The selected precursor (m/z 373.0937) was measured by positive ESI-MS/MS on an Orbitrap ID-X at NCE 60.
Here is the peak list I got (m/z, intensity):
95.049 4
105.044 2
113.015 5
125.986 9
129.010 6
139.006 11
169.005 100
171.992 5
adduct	[M+H]+
formula	C19H17ClN2O4
smiles	COc1cccc(-c2cc(CNC(=O)c3cc(Cl)ccc3OC)no2)c1
